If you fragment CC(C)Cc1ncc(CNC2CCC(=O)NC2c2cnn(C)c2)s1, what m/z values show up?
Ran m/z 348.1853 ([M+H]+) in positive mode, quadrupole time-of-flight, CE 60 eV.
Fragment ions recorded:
M/Z  norm. int.
70.9952  19
95.0606  19
98.0062  16
99.0139  37
100.0214  12
112.0220  100
134.0724  7
142.0689  24
